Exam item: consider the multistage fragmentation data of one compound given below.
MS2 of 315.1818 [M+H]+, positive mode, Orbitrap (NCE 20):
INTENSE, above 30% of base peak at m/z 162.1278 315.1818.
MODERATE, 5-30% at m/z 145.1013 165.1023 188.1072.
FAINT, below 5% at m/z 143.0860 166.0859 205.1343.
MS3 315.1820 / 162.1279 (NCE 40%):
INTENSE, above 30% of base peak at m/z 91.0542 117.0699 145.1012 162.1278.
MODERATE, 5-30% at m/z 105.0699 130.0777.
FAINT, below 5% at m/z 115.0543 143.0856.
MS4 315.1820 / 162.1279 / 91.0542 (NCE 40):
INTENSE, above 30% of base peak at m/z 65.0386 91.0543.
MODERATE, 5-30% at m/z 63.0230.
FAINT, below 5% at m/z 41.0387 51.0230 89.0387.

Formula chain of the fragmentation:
C17H23N4O2+, minus C6H7N3O2 gives C11H16N+, minus C4H9N gives C7H7+
State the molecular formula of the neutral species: C17H22N4O2. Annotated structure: COc1nn(C)cc1NC(=O)N1CCC(Cc2ccccc2)C1.
